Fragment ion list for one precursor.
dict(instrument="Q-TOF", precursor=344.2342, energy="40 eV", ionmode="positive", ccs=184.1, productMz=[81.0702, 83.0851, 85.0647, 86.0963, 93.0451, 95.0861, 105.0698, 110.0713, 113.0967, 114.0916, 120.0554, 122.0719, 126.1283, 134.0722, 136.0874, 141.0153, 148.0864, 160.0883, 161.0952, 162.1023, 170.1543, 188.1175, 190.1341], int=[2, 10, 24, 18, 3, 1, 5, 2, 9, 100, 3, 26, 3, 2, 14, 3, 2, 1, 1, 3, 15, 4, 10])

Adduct [M+H]+ -> M = 344.2342 - 1.0073 = 343.2269 Da
Searched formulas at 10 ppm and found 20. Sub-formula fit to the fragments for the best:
C18H34NO3P -2.1 ppm, 92%
C20H29N3O2 +2.8 ppm, 99%
C13H26FN9O +7.3 ppm, 98%
Rather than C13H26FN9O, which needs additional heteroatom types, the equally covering C20H29N3O2 is selected (+2.8 ppm, RDBE 8).
Peak-by-peak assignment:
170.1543 C10H20NO+, loss of C10H10N2O
122.0719 C6H8N3+, loss of C14H22O2
114.0916 C6H12NO+, loss of C14H18N2O
86.0963 C5H12N+, loss of C15H18N2O2
85.0647 C5H9O+, loss of C15H21N3O
These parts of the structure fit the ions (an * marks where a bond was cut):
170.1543 *CN(CC)C1CCOC(C)(C)C1
The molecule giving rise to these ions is CCN(Cc1nc(Cc2ccccc2C)no1)C1CCOC(C)(C)C1 (C20H29N3O2).
Stereochemical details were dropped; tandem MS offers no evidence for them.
